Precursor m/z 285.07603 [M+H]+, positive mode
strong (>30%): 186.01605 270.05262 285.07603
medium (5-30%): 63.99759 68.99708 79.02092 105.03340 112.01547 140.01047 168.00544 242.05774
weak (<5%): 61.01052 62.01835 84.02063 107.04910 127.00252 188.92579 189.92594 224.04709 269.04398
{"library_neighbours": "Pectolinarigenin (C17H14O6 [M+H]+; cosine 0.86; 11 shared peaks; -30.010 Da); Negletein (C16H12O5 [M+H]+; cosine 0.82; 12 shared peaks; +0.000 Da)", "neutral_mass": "284.0685", "formula": "C16H12O5", "np_class": "Shikimates and Phenylpropanoids; Flavonoids; Flavones", "smiles": "COc1c(O)cc2oc(-c3ccccc3)cc(=O)c2c1O", "name": "Oroxylin A", "main_genus": "Scutellaria", "instrument": "Orbitrap ID-X", "collision_energy": "merged NCE 20/45/60"}
